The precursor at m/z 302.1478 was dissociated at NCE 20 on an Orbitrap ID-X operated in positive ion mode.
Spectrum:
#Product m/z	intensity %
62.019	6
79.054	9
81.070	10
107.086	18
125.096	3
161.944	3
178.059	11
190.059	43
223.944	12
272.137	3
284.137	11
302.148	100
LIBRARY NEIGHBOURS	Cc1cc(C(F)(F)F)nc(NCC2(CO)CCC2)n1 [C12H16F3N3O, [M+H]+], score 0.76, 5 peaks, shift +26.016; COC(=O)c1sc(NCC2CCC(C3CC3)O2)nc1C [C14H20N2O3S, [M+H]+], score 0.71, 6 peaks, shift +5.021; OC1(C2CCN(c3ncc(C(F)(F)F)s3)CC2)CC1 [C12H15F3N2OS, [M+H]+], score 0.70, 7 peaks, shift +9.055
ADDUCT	[M+H]+
FORMULA	C14H18F3N3O
SMILES	Cc1cc(C(F)(F)F)nc(N2CCCC23CCOCC3)n1
